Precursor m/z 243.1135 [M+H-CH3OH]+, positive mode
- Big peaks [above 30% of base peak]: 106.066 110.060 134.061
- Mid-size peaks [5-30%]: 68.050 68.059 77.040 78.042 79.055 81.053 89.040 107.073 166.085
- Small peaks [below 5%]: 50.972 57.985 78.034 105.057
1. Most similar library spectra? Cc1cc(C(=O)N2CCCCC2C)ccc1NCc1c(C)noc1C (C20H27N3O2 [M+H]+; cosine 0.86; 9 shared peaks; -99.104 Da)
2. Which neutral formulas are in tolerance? C7H20ClFN6O2 (+1.5 ppm), C12H19FN2O4 (-1.6 ppm), C15H18N2O3 (+2.5 ppm), C9H20F2N2O5 (-5.8 ppm); 19 CHNOPSFCl formulas within 10 ppm
3. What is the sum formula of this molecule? C15H18N2O3
4. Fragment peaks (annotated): 134.061 C8H8NO+, 110.060 C6H8NO+, 107.073 C7H9N+, 106.066 C7H8N+, 68.050 C4H6N+
5. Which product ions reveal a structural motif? 77.040 = phenyl
6. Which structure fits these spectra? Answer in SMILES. COC(=O)c1ccc(NCc2c(C)noc2C)c(C)c1
7. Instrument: Bruker timsTOF Pro 2
8. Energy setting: 40 eV
9. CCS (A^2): 157.3
